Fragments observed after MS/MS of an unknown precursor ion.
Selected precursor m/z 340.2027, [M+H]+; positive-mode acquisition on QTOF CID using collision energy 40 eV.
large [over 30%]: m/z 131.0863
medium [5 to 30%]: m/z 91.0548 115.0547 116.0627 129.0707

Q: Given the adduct [M+H]+, what is the neutral mass? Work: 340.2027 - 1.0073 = 339.1954 Da.
Formula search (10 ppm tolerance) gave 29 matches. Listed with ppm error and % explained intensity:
C13H25N9S +0.2 ppm, 100%
C20H25N3O2 +2.2 ppm, 100%
C25H25N -9.7 ppm, 100%
Both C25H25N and C20H25N3O2 rationalize the MS/MS pattern to the same extent, and the correct formula is C20H25N3O2 (+2.2 ppm, RDBE 10).
Given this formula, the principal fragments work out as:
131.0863 C10H11+, loss of C10H15N3O2
129.0707 C10H9+, loss of C10H17N3O2
116.0627 C9H8+, loss of C11H18N3O2
115.0547 C9H7+, loss of C11H19N3O2
91.0548 C7H7+, loss of C13H19N3O2; benzyl/tropylium
Each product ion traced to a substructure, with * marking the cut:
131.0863 *Cc1ccc(C2CC2)cc1
129.0707 *Cc1ccc(C2CC2)cc1
116.0627 *c1ccc(C2CC2)cc1
115.0547 *c1ccc(C2CC2)cc1
Annotation: Cc1c(C2CN(Cc3ccc(C4CC4)cc3)CC2C(=O)O)cnn1C, C20H25N3O2
